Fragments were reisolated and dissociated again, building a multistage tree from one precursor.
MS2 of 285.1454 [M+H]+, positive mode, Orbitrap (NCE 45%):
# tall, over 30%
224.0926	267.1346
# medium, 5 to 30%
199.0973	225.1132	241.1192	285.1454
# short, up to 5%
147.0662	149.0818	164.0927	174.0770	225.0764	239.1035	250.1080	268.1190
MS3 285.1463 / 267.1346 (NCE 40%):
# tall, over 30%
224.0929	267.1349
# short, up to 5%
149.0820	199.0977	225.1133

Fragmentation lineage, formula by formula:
C14H17N6O+, minus H2O gives C14H15N6+
{"formula": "C14H16N6O", "smiles": "c12nc(NCCO)nc(Nc3ccccc3)c1cnn2C"}
